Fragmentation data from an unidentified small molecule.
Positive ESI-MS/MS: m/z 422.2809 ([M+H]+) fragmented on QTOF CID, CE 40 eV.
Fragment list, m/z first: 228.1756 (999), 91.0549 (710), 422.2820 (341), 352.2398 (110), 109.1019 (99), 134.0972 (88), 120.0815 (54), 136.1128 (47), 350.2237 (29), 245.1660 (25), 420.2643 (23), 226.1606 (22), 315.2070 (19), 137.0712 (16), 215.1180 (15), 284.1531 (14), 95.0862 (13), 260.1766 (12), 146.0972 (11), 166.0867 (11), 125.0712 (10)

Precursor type [M+H]+; M(neutral) = 422.2809 - 1.0073 = 421.2736 Da.
Accurate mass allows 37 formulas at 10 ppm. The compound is C26H35N3O2 (+1.7 ppm, 11 rings plus double bonds).
MS2 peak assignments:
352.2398 C22H30N3O+, loss of C4H6O
228.1756 C16H22N+, loss of C10H14N2O2
136.1128 C9H14N+, loss of C17H22N2O2
134.0972 C9H12N+, loss of C17H24N2O2
120.0815 C8H10N+, loss of C18H26N2O2
109.1019 C8H13+, loss of C18H23N3O2
91.0549 C7H7+, loss of C19H29N3O2; benzyl/tropylium
The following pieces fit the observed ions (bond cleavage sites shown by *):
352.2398 *Oc1cc(CNC2CCCCC3CN(Cc4ccccc4)CC32)ccn1
228.1756 *C1CCCCC2CN(Cc3ccccc3)CC12
136.1128 *C1CCCCC2CN(*)CC12
134.0972 *CN(C*)Cc1ccccc1
Solution: 2-benzyl-N-{[2-(oxolan-3-yloxy)pyridin-4-yl]methyl}-decahydrocyclohepta[c]pyrrol-4-amine (C26H35N3O2), SMILES c1ccc(CN2CC3CCCCC(NCc4ccnc(OC5CCOC5)c4)C3C2)cc1.
